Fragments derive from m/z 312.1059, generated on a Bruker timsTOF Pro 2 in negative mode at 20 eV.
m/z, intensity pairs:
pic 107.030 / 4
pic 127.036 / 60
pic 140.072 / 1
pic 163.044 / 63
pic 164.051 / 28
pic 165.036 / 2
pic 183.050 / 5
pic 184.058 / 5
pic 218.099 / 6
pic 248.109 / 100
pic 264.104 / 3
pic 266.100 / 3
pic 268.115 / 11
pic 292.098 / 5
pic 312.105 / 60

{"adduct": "[M-H]-", "formula": "C15H17F2NO4", "smiles": "Cc1cc(F)c(C(=O)N(CC(=O)O)C2CCOCC2)cc1F"}
